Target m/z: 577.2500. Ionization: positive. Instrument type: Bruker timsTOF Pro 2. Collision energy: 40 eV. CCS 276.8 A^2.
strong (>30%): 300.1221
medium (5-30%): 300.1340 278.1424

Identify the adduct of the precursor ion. [2M+Na]+
Which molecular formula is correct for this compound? C15H19NO4
